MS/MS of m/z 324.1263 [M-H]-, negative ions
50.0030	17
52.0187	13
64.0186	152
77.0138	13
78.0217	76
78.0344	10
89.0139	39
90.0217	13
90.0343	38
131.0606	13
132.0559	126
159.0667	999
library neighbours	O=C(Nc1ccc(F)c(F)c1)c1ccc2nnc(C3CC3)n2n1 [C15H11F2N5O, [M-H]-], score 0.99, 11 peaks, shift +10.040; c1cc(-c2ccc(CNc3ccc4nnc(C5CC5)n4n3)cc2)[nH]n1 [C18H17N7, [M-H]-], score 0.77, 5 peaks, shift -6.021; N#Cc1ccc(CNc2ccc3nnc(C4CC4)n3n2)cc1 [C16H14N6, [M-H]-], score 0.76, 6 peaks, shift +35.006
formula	C17H16FN5O
smiles	O=C(NCCc1ccc(F)cc1)c1ccc2nnc(C3CC3)n2n1
name	3-cyclopropyl-N-[2-(4-fluorophenyl)ethyl]-[1,2,4]triazolo[4,3-b]pyridazine-6-carboxamide
instrument	Orbitrap ID-X
collision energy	NCE 60
